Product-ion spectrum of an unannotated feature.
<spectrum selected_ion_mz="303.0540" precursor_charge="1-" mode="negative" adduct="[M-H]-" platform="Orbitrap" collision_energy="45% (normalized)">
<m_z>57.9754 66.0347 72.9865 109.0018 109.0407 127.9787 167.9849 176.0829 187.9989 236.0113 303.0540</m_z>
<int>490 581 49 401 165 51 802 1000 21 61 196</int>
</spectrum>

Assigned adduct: [M-H]-. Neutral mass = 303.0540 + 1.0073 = 304.0613 Da.
Of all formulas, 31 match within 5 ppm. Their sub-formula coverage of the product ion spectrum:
C7H17ClN4O5S +1.5 ppm, 95%
C10H14Cl2N6O +2.2 ppm, 74%
C11H11F3N4OS +2.3 ppm, 100%
Preferred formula C11H11F3N4OS -- +2.3 ppm, RDBE 7, strongest fragment support.
Fragment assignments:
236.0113 C7H5F3N3OS-, loss of C4H5N
167.9849 C3HF3N3S-, loss of C8H9NO
66.0347 C4H4N-, loss of C7H6F3N3OS
All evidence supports C11H11F3N4OS with the connectivity O=C(CCCn1cccc1)Nc1nnc(C(F)(F)F)s1.
